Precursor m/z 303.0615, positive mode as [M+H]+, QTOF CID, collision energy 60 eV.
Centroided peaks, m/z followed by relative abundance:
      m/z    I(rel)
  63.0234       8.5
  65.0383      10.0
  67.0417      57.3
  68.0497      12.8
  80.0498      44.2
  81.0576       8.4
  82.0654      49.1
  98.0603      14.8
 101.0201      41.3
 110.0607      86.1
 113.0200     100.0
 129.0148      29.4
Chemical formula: C12H12F2N2O3S
Deduced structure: CCc1cnc(CNS(=O)(=O)c2ccc(F)cc2F)o1
